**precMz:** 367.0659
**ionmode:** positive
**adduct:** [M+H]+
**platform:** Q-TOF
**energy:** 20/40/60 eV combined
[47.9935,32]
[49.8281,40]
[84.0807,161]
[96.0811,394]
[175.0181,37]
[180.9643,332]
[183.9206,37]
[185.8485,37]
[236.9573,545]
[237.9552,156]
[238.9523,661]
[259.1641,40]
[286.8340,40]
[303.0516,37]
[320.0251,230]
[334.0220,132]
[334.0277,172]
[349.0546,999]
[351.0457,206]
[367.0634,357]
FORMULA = C16H19BrN2O3
SMILES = Cc1cc(Br)c2oc(C(=O)N3CCC(O)(CN)CC3)cc2c1
